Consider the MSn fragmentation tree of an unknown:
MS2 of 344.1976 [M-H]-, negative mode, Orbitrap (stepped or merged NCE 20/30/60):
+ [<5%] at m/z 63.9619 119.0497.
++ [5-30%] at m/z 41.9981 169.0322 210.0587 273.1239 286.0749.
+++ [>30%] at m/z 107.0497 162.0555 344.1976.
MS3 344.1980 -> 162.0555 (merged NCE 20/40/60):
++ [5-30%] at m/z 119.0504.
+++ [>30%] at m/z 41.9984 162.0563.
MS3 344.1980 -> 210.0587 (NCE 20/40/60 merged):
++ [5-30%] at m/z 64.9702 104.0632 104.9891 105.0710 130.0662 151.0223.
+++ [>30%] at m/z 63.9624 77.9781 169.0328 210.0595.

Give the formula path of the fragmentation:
C19H26N3O3- -(C10H18N2O)-> C9H8NO2-
Q: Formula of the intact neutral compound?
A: C19H27N3O3
Q: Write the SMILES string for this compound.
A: O=C(NCCc1cccc(O)c1)N1CCC(C(=O)N2CCCC2)CC1
